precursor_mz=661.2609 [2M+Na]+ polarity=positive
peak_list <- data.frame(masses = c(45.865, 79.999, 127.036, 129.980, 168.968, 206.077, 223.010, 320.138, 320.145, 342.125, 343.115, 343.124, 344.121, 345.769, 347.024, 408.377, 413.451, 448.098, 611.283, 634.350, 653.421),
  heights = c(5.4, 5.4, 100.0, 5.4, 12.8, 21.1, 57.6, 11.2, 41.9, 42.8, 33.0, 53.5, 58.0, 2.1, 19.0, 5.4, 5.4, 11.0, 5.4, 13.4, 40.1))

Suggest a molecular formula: C16H21N3O2S
Which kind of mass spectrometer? Bruker timsTOF Pro 2
Collision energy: 40 eV
CCS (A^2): 241.8
